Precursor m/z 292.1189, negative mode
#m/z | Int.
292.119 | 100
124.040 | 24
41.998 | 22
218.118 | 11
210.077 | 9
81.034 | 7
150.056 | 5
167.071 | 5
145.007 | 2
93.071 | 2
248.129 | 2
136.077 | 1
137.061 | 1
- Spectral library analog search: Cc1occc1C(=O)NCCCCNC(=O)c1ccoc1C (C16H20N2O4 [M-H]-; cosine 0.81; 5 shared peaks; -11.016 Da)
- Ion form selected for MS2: [M-H]-
- What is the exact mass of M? 293.1263
- Candidate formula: C15H19NO5
- Candidate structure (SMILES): Cc1coc(C(=O)NC2CCOC3(C2)CC(C(=O)O)C3)c1
- Instrument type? Orbitrap ID-X
- Which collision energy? stepped or merged NCE 20/30/60
